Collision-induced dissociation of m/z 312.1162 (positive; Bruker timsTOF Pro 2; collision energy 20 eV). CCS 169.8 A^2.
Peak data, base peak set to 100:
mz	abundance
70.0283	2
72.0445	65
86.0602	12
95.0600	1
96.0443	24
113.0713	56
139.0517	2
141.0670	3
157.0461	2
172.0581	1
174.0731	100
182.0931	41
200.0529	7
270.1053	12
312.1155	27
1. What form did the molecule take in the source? [M+H]+
2. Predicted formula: C14H15F2N3O3
3. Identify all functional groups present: urea; benzene ring; aryl fluoride
4. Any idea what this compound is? 1-[2-(2,4-difluorophenoxy)ethyl]-3-(3,5-dimethyl-1,2-oxazol-4-yl)urea
5. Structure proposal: Cc1noc(C)c1NC(=O)NCCOc1ccc(F)cc1F
